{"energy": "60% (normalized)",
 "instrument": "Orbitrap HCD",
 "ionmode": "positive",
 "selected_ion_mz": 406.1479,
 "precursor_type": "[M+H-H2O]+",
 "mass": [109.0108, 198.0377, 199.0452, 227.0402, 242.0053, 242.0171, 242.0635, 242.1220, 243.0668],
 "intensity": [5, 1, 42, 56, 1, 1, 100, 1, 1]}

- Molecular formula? C24H25NO4S
- In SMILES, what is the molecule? COc1ccc(C(=O)CC(Sc2ccccc2N)c2ccc(OC)c(OC)c2)cc1
